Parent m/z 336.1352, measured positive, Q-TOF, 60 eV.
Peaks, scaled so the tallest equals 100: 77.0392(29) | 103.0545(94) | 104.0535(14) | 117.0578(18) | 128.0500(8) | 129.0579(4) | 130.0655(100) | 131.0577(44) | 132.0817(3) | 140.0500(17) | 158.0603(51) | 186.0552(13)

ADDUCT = [M+H]+
NEUTRAL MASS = 335.1270
DIAGNOSTIC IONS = 77.0392 = phenyl
FORMULA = C19H17N3O3
RDBE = 13
NAME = N-(3-carbamoyl-2-methylphenyl)-6-(furan-2-yl)-2-methylpyridine-3-carboxamide
SMILES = Cc1nc(-c2ccco2)ccc1C(=O)Nc1cccc(C(N)=O)c1C
